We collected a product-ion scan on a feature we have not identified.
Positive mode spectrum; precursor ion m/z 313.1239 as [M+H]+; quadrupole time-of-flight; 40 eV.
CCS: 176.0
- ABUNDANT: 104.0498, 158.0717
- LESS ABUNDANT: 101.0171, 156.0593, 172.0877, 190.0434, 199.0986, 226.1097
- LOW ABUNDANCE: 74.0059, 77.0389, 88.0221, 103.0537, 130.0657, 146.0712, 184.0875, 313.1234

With [M+H]+ as the ion type, we get M = 313.1239 - 1.0073 = 312.1166.
Within 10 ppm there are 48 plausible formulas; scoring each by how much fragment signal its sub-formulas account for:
C12H17FN6OS -0.8 ppm, 93%
C15H16N6S +2.9 ppm, 100%
C14H21ClN4S -3.0 ppm, 93%
C13H18FN4O2P +4.8 ppm, 99%
C12H20N6S2 -7.9 ppm, 86%
Final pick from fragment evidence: C15H16N6S, at +2.9 ppm, RDBE 11.
How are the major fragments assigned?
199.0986 C11H11N4+, loss of C4H6N2S
172.0877 C10H10N3+, loss of C5H7N3S
158.0717 C9H8N3+, loss of C6H9N3S
156.0593 C6H10N3S+, loss of C9H7N3
101.0171 C3H5N2S+, loss of C12H12N4
For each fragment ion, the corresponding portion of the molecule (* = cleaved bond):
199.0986 *N1CCn2c(nnc2-c2ccccc2)C1
101.0171 *Cc1nsc(*)n1
This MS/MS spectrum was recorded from CCc1nsc(N2CCn3c(nnc3-c3ccccc3)C2)n1, which has the formula C15H16N6S.
